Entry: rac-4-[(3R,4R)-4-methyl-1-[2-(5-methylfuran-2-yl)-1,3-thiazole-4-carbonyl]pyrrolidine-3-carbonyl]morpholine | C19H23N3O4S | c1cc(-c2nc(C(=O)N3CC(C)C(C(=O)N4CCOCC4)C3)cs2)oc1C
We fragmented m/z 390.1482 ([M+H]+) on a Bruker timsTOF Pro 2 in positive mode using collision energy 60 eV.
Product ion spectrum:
120.0447:999 164.0173:164 192.0119:304
CCS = 191.2
